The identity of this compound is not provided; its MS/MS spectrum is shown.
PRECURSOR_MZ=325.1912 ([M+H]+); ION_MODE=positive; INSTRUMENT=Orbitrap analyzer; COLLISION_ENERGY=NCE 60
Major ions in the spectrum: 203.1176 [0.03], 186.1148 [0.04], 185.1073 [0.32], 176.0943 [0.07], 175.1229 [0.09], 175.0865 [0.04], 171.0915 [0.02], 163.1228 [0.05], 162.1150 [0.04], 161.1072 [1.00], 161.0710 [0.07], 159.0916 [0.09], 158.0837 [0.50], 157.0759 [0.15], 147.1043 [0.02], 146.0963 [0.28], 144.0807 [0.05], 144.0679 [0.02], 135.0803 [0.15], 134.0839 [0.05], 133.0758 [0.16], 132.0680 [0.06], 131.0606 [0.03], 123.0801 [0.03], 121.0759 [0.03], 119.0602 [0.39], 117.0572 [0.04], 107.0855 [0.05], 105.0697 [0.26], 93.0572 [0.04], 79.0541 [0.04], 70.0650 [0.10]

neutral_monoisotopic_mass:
324.1838
What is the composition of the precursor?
C20H25N2O2+
Give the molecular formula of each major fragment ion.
185.1073 C12H13N2+, 161.1072 C10H13N2+, 158.0837 C10H10N2+, 146.0963 C10H12N+, 119.0602 C7H7N2+
What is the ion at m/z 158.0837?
C10H10N2+
What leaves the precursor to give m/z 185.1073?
C8H12O2
Can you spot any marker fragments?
70.0650 = pyrrolinium (proline/pyrrolidine immonium)
What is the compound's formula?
C20H24N2O2
Hydrogen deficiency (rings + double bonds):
10
Detected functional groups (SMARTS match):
amide; aniline nitrogen; benzene ring; pyrrolidine
Propose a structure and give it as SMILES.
Cc1cccc(OCC(=O)Nc2ccccc2N2CCCC2)c1C
What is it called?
2-(2,3-dimethylphenoxy)-N-(2-pyrrolidin-1-ylphenyl)acetamide
